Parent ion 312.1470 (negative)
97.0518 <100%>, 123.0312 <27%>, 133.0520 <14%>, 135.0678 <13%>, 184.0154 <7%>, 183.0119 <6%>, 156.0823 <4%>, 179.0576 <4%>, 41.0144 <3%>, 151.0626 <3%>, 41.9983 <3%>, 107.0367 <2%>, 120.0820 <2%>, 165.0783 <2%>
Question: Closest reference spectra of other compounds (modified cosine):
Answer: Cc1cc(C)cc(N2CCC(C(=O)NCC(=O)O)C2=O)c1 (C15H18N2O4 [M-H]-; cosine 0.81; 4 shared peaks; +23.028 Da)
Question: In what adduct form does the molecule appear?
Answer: [M-H]-
Question: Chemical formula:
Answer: C16H19N5O2
Question: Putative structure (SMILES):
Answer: CCc1ccccc1N1CC(C(=O)Nc2n[nH]c(C)n2)CC1=O
Question: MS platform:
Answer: Orbitrap ID-X
Question: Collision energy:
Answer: NCE 60
